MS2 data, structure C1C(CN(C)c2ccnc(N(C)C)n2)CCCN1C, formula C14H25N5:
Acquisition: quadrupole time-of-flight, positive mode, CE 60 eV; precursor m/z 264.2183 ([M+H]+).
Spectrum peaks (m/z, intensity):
80.0376	13	C4H4N2+
81.0453	18	C4H5N2+
84.0814	9	C5H10N+
95.0609	37
96.0817	7	C6H10N+
107.0483	11	C5H5N3+
108.0557	18	C5H6N3+
109.0639	14	C5H7N3+
112.1128	13	C7H14N+
122.0718	100	C6H8N3+
124.0876	40	C6H10N3+
151.0980	13	C7H11N4+
153.1145	6	C7H13N4+
165.1151	7	C8H13N4+
175.0992	8	C9H11N4+
191.1300	9	C10H15N4+
